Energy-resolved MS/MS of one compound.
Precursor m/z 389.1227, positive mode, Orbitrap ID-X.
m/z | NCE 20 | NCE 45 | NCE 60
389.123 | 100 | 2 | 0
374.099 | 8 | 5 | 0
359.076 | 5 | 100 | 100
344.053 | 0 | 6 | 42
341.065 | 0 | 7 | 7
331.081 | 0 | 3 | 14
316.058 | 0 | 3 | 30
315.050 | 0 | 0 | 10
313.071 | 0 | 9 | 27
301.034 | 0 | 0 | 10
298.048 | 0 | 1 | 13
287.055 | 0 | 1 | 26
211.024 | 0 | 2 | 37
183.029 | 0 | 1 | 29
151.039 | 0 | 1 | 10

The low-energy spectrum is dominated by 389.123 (C20H21O8+), the high-energy spectrum by 359.076 (C18H15O8+).
Adduct	[M+H]+
Formula	C20H20O8
Np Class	Shikimates and Phenylpropanoids / Flavonoids
Name	3'-Demethylnobiletin
Smiles	COc1ccc(-c2cc(=O)c3c(OC)c(OC)c(OC)c(OC)c3o2)cc1O
Main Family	Rutaceae
